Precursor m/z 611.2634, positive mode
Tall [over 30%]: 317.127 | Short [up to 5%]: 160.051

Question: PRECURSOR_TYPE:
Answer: [2M+Na]+
Question: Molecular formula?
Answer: C18H18N2O2
Question: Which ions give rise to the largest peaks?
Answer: 317.127 C18H18N2NaO2+
Question: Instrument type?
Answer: Bruker timsTOF Pro 2
Question: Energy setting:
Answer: stepped 20/40/60 eV
Question: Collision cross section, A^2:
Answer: 229.6
